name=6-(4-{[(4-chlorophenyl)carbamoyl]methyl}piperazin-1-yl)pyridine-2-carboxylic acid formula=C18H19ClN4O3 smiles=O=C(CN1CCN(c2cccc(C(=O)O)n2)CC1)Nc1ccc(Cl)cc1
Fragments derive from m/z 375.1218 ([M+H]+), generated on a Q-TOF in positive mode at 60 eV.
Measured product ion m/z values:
78.0344 341 C5H4N+
91.0548 143
92.0500 110 C6H6N+
93.0452 240 C5H5N2+
117.0577 117 C8H7N+
118.0654 232 C8H8N+
119.0611 999 C7H7N2+
121.0767 225 C7H9N2+
133.0765 126 C8H9N2+
140.0264 145 C7H7ClN+
145.0765 461 C9H9N2+
146.0740 166
147.0923 169 C9H11N2+
165.0662 822 C8H9N2O2+
174.1029 345 C10H12N3+
191.0819 934 C10H11N2O2+
CCS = 192.2
